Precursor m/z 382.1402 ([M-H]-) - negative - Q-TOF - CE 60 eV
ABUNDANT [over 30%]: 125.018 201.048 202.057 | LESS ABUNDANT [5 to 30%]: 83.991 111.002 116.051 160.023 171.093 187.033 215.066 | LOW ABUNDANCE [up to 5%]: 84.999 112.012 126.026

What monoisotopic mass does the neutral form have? 383.1468. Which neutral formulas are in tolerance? C15H27ClF5NS (+0.5 ppm), C21H22FN3OS (+1.9 ppm), C13H26F5N3S2 (-3.5 ppm), C13H26N3O8P (+4.5 ppm), C19H22N5O2P (-9.5 ppm); 100 CHNOPSFCl formulas within 10 ppm. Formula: C21H22FN3OS. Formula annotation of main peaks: 202.057 C11H10N2S-; 201.048 C11H9N2S-; 125.018 C5H5N2S-. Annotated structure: Cc1[nH]c(SCC(=O)NCCc2ccccc2F)nc1Cc1ccccc1.
